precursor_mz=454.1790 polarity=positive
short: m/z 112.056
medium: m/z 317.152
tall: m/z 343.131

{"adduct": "[M+H]+", "candidate_formulas": "C25H20FN7O (+0.9 ppm), C14H33FN3O8PS (+1.6 ppm), C13H28F4N7O2PS (+4.0 ppm); 109 CHNOPSFCl formulas within 5 ppm", "formula": "C25H20FN7O", "smiles": "Cn1cc(-c2ccc3c(Nc4cccc(NC(=O)Nc5cccc(F)c5)c4)ncnc3c2)cn1", "name": "SP-96", "instrument": "Orbitrap ID-X", "collision_energy": "NCE 45"}
